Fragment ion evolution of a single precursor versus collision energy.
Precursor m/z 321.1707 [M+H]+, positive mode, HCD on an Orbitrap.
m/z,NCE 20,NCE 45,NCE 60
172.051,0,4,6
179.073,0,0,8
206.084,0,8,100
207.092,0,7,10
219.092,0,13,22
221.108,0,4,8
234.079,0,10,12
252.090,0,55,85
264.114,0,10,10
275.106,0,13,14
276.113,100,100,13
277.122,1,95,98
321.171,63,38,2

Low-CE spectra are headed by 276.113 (C17H14N3O+); high-CE spectra are headed by 206.084 (C14H10N2+).
Exercise: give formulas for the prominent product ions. 277.122 C17H15N3O+; 276.113 C17H14N3O+; 275.106 C17H13N3O+; 264.114 C16H14N3O+; 234.079 C15H10N2O+; 219.092 C15H11N2+; 207.092 C14H11N2+; 206.084 C14H10N2+. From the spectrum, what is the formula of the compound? C19H20N4O. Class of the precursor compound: Benzimidazoles / Phenylbenzimidazoles. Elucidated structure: N(C)(C)Cc1ccc(-c2nc3cccc4c3n2CCNC4=O)cc1.
